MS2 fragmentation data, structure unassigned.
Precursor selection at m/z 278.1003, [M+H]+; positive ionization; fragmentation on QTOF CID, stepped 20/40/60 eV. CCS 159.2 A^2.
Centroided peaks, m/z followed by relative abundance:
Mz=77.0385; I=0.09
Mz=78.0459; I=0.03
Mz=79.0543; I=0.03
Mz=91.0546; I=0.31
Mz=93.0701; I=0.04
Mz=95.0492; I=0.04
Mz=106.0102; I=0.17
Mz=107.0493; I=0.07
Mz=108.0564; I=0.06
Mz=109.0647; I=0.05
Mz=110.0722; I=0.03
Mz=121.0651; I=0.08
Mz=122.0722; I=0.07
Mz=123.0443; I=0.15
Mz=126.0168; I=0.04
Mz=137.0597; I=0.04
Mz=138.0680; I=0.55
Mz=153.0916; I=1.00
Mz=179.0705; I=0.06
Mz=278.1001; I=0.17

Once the [M+H]+ adduct is accounted for, M = 278.1003 - 1.0073 = 277.0930 Da.
Of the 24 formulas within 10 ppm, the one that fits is C12H14F3NO3 (+1.6 ppm, RDBE 5).
Subformula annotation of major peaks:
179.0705 C10H11O3+, loss of C2H4F3N
153.0916 C9H13O2+, loss of C3H2F3NO
138.0680 C8H10O2+, loss of C4H5F3NO
122.0722 C8H10O+, loss of C4H5F3NO2
121.0651 C8H9O+, loss of C4H6F3NO2
107.0493 C7H7O+, loss of C5H8F3NO2
106.0102 C3H2F2NO+, loss of C9H13FO2
91.0546 C7H7+, loss of C5H8F3NO3
77.0385 C6H5+, loss of C6H10F3NO3; phenyl
Proposed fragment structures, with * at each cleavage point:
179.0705 *C(=O)c1cc(OC)c(C)c(OC)c1
153.0916 *c1cc(OC)c(C)c(OC)c1
The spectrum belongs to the C12H14F3NO3 compound COc1cc(C(=O)NCC(F)(F)F)cc(OC)c1C.
